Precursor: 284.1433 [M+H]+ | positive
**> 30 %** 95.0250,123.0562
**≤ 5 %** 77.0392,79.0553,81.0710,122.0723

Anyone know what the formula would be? C13H21N3O2S
Assign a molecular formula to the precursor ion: C13H22N3O2S+
What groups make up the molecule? amide; pyrazole
Chemical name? 1-ethyl-N-(3-methanesulfinylcyclohexyl)-1H-pyrazole-3-carboxamide
Annotation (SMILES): c1(C(=O)NC2CCCC(S(C)=O)C2)ccn(CC)n1
MS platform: Bruker timsTOF Pro 2
Which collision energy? 60 eV
CCS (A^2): 163.5
